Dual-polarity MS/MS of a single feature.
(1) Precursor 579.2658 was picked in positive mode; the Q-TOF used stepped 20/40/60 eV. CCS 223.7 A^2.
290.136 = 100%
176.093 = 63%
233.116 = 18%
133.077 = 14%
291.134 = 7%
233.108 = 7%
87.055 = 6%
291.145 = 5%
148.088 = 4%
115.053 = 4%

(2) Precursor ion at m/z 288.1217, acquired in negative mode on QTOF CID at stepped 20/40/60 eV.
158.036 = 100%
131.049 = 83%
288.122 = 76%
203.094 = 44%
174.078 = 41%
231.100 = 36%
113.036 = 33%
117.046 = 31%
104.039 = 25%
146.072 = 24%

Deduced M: 289.1293 from 579.2658 as [2M+H]+, 289.1290 from 288.1217 as [M-H]-.
What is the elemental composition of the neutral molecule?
C12H15N7O2
Assign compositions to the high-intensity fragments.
from the [M-H]- precursor, 231.100 C10H11N6O-, 174.078 C8H8N5-, 117.046 C7H5N2-, 113.036 C4H5N2O2-
Q: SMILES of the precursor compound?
Cn1nnnc1-c1cccc(NC(=O)CNC(=O)CN)c1
